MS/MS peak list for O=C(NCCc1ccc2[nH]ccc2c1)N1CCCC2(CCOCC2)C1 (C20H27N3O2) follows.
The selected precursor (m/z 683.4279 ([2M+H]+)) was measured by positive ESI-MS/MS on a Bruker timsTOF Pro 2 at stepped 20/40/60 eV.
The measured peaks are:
strong (>30%): 342.218 [C20H28N3O2+]
medium (5-30%): 156.139 [C9H18NO+] 182.117 [C10H16NO2+]
weak (<5%): 97.065 [C6H9O+] 140.109 144.083 [C10H10N+]
Ion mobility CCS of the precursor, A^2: 261.4
